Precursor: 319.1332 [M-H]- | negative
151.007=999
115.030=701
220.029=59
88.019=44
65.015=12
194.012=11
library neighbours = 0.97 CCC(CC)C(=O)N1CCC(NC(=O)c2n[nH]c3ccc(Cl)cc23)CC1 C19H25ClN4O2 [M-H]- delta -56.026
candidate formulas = C16H21ClN4O (+0.3 ppm), C19H22F2S (-1.7 ppm), C16H23F3OS (-5.3 ppm); 46 CHNOPSFCl formulas within 10 ppm
formula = C16H21ClN4O
fragments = 220.029 C10H7ClN3O-; 151.007 C7H4ClN2-; 115.030 C7H3N2-
smiles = CC(C)N1CCC(NC(=O)c2n[nH]c3ccc(Cl)cc23)CC1
instrument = Bruker timsTOF Pro 2
collision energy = 60 eV
ccs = 185.6
